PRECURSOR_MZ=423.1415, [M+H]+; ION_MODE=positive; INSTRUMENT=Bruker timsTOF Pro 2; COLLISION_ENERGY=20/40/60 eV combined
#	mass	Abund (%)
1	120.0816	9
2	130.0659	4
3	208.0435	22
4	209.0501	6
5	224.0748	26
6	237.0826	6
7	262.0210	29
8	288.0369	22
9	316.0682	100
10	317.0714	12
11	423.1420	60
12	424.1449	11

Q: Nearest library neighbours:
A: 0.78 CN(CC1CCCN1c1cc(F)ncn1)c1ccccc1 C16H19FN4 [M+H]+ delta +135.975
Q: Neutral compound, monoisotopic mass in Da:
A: 422.1334
Q: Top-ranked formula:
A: C20H26N2O4S2
Q: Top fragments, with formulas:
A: 316.0682 C13H18NO4S2+, 288.0369 C11H14NO4S2+, 262.0210 C9H12NO4S2+, 237.0826 C12H15NO2S+, 224.0748 C11H14NO2S+, 208.0435 C10H10NO2S+, 130.0659 C9H8N+, 120.0816 C8H10N+
Q: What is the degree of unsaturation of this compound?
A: 9
Q: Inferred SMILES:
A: CN(CC1CCCN1c1ccc(S(C)(=O)=O)cc1S(C)(=O)=O)c1ccccc1
